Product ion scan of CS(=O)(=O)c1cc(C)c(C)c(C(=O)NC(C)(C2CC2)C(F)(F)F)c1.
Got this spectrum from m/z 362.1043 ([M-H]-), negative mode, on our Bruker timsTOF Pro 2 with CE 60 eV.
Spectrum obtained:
63.964   0.27 = O2S-; 68.997   0.74 = CF3-; 78.987   1.00 = CH3O2S-; 108.046   0.04 = C6H6NO-; 129.057   0.03; 172.076   0.03; 183.049   0.03; 198.091   0.04; 198.095   0.02
Collision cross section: 181.7
